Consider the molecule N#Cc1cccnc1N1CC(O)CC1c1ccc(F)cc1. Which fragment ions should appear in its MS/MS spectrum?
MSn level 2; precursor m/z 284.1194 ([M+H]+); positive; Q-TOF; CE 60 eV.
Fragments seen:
76.019 10
78.034 9 C5H4N+
80.050 16 C5H6N+
101.039 8 C8H5+
103.030 55 C6H3N2+
105.045 13 C6H5N2+
107.061 21
109.045 17 C7H6F+
120.057 8
125.039 9
127.055 40 C10H7+
130.053 25
132.057 16
133.046 8 C9H6F+
133.064 10 C9H9O+
144.055 8 C8H6N3+
145.046 11 C10H6F+
146.053 100 C10H7F+
156.057 19
162.072 14 C10H9FN+
CCS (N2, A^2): 163.4
